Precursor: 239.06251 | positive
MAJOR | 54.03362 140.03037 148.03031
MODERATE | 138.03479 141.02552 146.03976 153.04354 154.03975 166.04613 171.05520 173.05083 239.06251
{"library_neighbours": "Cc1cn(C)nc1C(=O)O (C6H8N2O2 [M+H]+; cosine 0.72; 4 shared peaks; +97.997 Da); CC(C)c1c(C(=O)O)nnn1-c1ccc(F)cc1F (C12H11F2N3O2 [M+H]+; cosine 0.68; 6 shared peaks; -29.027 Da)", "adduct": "[M+H]+", "neutral_mass": "238.0554", "formula": "C11H8F2N2O2", "groups": "carboxylic acid, benzene ring, pyrazole, aryl fluoride", "name": "1-(2,6-difluorophenyl)-4-methyl-1H-pyrazole-3-carboxylic acid", "smiles": "Cc1cn(-c2c(F)cccc2F)nc1C(=O)O", "instrument": "Orbitrap ID-X", "collision_energy": "NCE 60"}
